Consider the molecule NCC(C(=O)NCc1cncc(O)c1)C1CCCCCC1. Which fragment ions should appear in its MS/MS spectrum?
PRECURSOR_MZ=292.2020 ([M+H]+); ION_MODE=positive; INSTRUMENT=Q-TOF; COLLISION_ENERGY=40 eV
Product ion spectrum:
69.071/3 "C5H9+";
80.051/2 "C5H6N+";
96.045/15 "C5H6NO+";
97.102/2 "C7H13+";
108.045/76 "C6H6NO+";
111.118/11 "C8H15+";
125.072/100 "C6H9N2O+";
139.113/5 "C9H15O+"
CCS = 178.9
